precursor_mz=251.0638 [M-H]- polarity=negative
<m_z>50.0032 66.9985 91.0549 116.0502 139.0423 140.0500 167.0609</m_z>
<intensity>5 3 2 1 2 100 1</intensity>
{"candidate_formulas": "C12H10F2N2O2 (+0.2 ppm), C14H14ClFO (-2.6 ppm), C9H14ClF5 (+2.6 ppm), C7H11ClF2N6 (+3.6 ppm), C9H11F3N2O3 (-4.4 ppm); 12 CHNOPSFCl formulas within 5 ppm", "formula": "C12H10F2N2O2", "precursor_ion": "C12H9F2N2O2-", "smiles": "Cc1ccccc1-n1ncc(C(=O)O)c1C(F)F", "instrument": "Orbitrap ID-X", "collision_energy": "60% (normalized)"}
